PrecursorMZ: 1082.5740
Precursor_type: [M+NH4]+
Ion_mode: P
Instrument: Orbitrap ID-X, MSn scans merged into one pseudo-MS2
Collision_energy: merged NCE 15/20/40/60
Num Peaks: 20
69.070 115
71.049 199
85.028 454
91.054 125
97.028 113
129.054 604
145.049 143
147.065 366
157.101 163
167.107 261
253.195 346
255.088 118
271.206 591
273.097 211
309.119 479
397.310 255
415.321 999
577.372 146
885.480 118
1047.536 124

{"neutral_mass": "1064.5403", "fragments": "1047.536 C51H83O22+, 577.372 C33H53O8+, 273.097 C12H17O7+, 147.065 C6H11O4+, 145.049 C6H9O4+, 129.054 C6H9O3+, 85.028 C4H5O2+, 71.049 C4H7O+", "formula": "C51H84O23", "rdbe": "10", "np_class": "Terpenoids / Steroids", "groups": "alcohol; glycoside; steroid-type tetracycle", "smiles": "CC(CCC1(O)OC2CC3C4CC=C5CC(OC6OC(CO)C(OC7OC(CO)C(O)C(O)C7O)C(O)C6OC6OC(C)C(O)C(O)C6O)CCC5(C)C4CCC3(C)C2C1C)COC1OC(CO)C(O)C(O)C1O", "name": "Protodeltonin"}
